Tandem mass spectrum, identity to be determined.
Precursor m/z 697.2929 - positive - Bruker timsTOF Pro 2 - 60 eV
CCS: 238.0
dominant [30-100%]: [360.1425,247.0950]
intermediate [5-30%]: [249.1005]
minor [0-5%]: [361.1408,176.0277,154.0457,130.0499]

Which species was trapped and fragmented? [2M+Na]+. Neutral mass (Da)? 337.1525. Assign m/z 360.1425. C17H23NNaO6+. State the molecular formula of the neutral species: C17H23NO6. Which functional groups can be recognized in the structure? carboxylic acid, amide, benzene ring, morpholine. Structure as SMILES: CCOc1ccccc1OCCCC(=O)N1CCOCC1C(=O)O.
